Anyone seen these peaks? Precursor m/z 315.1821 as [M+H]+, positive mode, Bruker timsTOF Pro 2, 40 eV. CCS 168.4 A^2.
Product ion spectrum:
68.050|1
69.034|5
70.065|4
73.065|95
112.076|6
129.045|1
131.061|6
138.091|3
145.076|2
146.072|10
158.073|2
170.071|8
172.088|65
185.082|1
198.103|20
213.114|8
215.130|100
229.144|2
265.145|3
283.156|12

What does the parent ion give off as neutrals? CH4O (methanol) to 283.156. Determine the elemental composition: C17H22N4O2. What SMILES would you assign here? COC(C)(C)C(=O)N1CCN(c2nncc3ccccc23)CC1.
